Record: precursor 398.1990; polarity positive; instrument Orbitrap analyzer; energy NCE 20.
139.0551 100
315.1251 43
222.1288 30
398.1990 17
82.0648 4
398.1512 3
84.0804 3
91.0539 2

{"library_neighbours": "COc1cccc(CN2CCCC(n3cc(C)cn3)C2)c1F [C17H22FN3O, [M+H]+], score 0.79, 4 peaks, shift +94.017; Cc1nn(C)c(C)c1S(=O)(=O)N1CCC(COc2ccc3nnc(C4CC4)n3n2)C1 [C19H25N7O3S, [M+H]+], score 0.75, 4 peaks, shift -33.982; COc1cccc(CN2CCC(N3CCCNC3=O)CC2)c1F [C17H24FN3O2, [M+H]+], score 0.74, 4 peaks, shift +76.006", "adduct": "[M+H]+", "neutral_mass": "397.1914", "formula": "C21H24FN5O2", "fragments": "222.1288 C13H17FNO+; 139.0551 C8H8FO+; 82.0648 C5H8N+", "diagnostic_ions": "91.0539 = benzyl/tropylium, 84.0804 = tetrahydropyridinium (piperidine type)", "rdbe": "12", "groups": "methoxy; tertiary amine; benzene ring; piperidine; pyrazole; pyrimidine; aryl fluoride", "name": "2-({1-[(3-fluoro-4-methoxyphenyl)methyl]piperidin-4-yl}oxy)-5-(1-methyl-1H-pyrazol-4-yl)pyrimidine", "smiles": "COc1ccc(CN2CCC(Oc3ncc(-c4cnn(C)c4)cn3)CC2)cc1F"}
